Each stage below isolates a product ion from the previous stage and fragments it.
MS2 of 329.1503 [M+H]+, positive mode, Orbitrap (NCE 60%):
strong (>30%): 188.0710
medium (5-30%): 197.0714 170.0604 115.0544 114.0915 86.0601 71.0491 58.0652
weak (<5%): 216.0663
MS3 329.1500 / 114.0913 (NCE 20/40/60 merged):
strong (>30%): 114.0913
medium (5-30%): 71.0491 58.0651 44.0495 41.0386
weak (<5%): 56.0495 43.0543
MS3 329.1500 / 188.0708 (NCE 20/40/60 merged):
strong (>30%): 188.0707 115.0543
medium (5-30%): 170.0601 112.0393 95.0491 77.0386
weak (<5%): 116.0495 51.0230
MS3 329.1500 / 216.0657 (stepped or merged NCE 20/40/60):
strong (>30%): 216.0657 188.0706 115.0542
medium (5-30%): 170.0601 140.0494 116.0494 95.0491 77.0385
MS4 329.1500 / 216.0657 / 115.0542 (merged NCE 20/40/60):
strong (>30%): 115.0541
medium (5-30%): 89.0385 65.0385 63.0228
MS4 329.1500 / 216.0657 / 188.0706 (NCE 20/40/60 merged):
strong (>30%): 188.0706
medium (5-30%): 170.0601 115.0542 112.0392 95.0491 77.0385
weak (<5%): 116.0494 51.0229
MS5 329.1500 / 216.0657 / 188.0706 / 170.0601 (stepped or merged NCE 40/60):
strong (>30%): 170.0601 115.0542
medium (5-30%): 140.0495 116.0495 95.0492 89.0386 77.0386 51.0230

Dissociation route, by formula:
C18H21N2O4+, minus C12H9NO3 gives C6H12NO+
C18H21N2O4+, minus C7H11NO2 gives C11H10NO2+
C18H21N2O4+, minus C6H11NO gives C12H10NO3+, minus CO gives C11H10NO2+, minus H2O gives C11H8NO+
Give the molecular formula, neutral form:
C18H20N2O4
Candidate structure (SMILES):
C1COCC(CCO)N1C(=O)c1cc(Oc2ccccc2)ccn1
